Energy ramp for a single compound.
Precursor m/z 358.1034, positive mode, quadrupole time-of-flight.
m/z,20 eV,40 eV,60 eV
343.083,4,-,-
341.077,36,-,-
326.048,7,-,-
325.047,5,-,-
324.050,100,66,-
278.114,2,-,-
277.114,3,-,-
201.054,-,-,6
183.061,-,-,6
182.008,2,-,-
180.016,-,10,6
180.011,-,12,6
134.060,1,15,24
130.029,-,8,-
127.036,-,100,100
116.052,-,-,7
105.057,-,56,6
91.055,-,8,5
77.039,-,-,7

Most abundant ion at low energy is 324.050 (C15H12F2NO3S+); at high energy it is 127.036 (C7H5F2+).
{"adduct": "[M+NH4]+", "fragments": "341.077 C15H15F2N2O3S+, 324.050 C15H12F2NO3S+, 180.011 C8H6NO2S+, 134.060 C8H8NO+, 127.036 C7H5F2+, 105.057 C7H7N+", "formula": "C15H14F2N2O3S", "smiles": "NC(=O)c1cccc(CNS(=O)(=O)Cc2c(F)cccc2F)c1"}
